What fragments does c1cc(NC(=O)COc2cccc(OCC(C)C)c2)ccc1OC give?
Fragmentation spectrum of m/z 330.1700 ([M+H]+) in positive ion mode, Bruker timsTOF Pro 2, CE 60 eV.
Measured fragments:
77.0388:411[C6H5+] 93.0337:487[C6H5O+] 93.0575:263[C6H7N+] 104.0496:194[C7H6N+] 121.0522:338[C7H7NO+] 121.0651:999[C8H9O+] 136.0760:443[C8H10NO+]
Collision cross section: 191.6
